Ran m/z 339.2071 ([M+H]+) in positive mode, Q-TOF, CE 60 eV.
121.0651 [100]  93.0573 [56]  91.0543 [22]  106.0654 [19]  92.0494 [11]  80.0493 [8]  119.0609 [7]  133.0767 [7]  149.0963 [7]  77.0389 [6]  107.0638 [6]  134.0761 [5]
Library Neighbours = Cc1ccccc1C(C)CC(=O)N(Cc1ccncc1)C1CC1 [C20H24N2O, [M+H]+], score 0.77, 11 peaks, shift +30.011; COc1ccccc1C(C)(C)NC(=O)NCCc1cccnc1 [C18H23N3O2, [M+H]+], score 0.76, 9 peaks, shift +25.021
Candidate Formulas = C21H26N2O2 (+1.2 ppm), C14H23FN8O (+5.7 ppm), C13H31ClN6S (-6.3 ppm), C17H32ClFO3 (-7.6 ppm), C19H25F3N2 (+8.4 ppm); 30 CHNOPSFCl formulas within 10 ppm
Formula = C21H26N2O2
Diagnostic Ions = 91.0543 = benzyl/tropylium, 77.0389 = phenyl
Smiles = CCC(CC(=O)N(Cc1ccncc1)C1CC1)c1ccc(OC)cc1
